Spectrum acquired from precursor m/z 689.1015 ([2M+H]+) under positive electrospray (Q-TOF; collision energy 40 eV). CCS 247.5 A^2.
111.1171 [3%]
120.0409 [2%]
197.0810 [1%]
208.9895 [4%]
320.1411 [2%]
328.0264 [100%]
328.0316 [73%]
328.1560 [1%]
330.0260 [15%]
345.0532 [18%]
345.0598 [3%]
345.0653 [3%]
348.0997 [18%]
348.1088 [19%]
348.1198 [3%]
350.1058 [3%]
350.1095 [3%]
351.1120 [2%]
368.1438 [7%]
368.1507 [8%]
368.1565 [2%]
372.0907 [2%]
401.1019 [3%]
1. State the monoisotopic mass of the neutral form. 344.0467
2. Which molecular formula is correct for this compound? C16H12N2O5S
3. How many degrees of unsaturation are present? 12
4. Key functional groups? amide; aniline nitrogen; sulfonamide; benzene ring
5. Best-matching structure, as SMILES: NC(=O)c1cccc(NS(=O)(=O)c2ccc3oc(=O)ccc3c2)c1
6. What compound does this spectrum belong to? 3-(2-oxo-2H-chromene-6-sulfonamido)benzamide
